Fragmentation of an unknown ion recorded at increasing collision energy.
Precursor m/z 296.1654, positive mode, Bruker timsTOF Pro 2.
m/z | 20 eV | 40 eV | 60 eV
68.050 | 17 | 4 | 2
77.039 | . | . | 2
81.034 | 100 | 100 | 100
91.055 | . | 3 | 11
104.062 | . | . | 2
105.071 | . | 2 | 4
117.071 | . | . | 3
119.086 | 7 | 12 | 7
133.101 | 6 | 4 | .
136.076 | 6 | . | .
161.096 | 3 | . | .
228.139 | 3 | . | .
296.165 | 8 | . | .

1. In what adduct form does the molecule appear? [M+H]+
2. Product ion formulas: 119.086 C9H11+; 91.055 C7H7+; 81.034 C5H5O+; 68.050 C4H6N+
3. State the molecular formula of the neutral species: C19H21NO2
4. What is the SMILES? C#CCN(Cc1ccco1)C(=O)CCc1ccc(CC)cc1
